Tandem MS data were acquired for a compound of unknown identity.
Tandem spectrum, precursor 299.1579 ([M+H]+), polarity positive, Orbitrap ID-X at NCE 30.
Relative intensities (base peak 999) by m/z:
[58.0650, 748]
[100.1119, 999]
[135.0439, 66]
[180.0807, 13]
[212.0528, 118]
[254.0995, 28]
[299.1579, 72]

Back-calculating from [M+H]+, 299.1579 - 1.0073 yields a neutral mass of 298.1506 Da.
formula_candidates=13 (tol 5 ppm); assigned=C18H22N2S; error=+0.9 ppm; rdbe=9
Which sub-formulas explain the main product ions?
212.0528 C13H10NS+, loss of C5H13N
100.1119 C6H14N+, loss of C12H9NS
58.0650 C3H8N+, loss of C15H15NS; dimethyliminium
What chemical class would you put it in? Phenothiazines
Assigned: trimeprazine / C18H22N2S / CC(CN(C)C)CN1c2ccccc2Sc2ccccc21
